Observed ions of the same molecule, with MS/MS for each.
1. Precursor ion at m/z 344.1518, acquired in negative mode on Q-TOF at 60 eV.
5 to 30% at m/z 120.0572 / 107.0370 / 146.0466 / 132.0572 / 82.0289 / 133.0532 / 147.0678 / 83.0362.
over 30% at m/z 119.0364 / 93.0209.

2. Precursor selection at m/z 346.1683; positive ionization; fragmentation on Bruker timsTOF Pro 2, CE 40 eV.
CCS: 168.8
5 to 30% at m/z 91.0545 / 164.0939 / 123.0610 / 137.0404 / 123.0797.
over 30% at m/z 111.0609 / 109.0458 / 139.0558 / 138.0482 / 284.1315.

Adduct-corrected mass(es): 345.1591 from 344.1518 as [M-H]-; 345.1610 from 346.1683 as [M+H]+.
FORMULA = C17H20FN5O2
FRAGMENTS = from the [M+H]+ precursor, 284.1315 C15H15FN5+; 139.0558 C8H8FO+; 111.0609 C7H8F+; 109.0458 C7H6F+; 91.0545 C7H7+
SMILES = Cc1nc2ncnn2c(NCc2ccc(COCCO)c(F)c2)c1C
